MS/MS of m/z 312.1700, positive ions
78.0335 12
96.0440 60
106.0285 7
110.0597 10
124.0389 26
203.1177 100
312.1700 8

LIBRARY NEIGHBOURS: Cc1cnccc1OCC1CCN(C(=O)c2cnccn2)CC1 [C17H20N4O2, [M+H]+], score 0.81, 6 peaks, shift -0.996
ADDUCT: [M+H]+
FORMULA: C18H21N3O2
RDBE: 10
GROUPS: amide, pyridine, piperidine
SMILES: Cc1cc(OCC2CCN(C(=O)c3ccccn3)CC2)ccn1
INSTRUMENT: Orbitrap ID-X
COLLISION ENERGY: NCE 15/20/30/60 merged
